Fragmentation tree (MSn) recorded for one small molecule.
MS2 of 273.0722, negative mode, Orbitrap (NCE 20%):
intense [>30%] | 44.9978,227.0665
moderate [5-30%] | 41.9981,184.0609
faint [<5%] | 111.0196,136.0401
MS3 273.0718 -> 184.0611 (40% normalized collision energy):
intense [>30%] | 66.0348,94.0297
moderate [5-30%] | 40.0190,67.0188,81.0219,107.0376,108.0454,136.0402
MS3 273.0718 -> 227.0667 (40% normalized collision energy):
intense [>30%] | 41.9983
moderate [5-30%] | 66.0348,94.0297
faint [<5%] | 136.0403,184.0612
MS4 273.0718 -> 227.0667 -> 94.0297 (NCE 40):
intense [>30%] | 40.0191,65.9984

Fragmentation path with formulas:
C10H13N2O7- -(C2H3NO3)-> C8H10NO4-
C10H13N2O7- -(CH2O2)-> C9H11N2O5-
{"adduct": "[M+HCOO]-", "formula": "C9H12N2O5", "np_class": "Carbohydrates / Nucleosides / Pyrimidine nucleos(t)ides", "name": "2'-DEOXYURIDINE", "smiles": "O=c1ccn(C2CC(O)C(CO)O2)c(=O)[nH]1"}
